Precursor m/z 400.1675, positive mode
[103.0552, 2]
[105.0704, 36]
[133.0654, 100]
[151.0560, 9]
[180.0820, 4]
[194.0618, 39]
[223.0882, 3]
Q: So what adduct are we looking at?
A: [M+H]+
Q: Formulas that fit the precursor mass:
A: C21H22FN3O4 (+2.0 ppm), C9H25F4N9S2 (-2.1 ppm), C18H27Cl2N5O (+2.4 ppm), C22H23F2N3S (+5.4 ppm), C11H23F6N7S (-9.4 ppm); 116 CHNOPSFCl formulas within 10 ppm
Q: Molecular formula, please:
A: C21H22FN3O4
Q: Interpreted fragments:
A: 194.0618 C10H9FNO2+; 133.0654 C9H9O+; 105.0704 C8H9+
Q: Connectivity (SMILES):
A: O=C(CNC(=O)N1CCOc2cc(F)ccc2C1)NC1CCOc2ccccc21
Q: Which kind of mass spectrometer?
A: Bruker timsTOF Pro 2
Q: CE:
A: 40 eV
Q: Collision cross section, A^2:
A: 196.8
